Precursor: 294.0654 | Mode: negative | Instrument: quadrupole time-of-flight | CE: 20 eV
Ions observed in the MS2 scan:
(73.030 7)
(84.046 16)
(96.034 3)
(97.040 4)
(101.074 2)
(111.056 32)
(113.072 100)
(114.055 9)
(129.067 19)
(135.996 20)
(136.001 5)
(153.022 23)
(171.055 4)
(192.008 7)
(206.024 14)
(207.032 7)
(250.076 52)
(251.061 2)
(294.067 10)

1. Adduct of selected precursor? [M-H]-
2. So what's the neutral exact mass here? 295.0724
3. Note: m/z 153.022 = C7H6ClN2-
4. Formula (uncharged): C13H14ClN3O3
5. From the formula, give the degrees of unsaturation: 8
6. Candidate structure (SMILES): c1(CN(C)C(C)C(=O)O)nc(-c2cccc(Cl)c2)no1
7. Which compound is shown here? 2-({[3-(3-chlorophenyl)-1,2,4-oxadiazol-5-yl]methyl}(methyl)amino)propanoic acid
